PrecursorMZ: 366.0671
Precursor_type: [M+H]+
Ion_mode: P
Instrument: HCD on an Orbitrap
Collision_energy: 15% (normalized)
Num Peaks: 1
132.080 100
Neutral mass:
365.0601
What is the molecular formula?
C16H16ClN3O3S
Which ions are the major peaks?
132.080 C9H10N+
What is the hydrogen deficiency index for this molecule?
10
Present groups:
amide; aniline nitrogen; sulfonamide; benzene ring; aryl chloride
Translate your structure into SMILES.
CC1Cc2ccccc2N1NC(=O)c1ccc(Cl)c(S(N)(=O)=O)c1
What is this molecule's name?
Indapamide
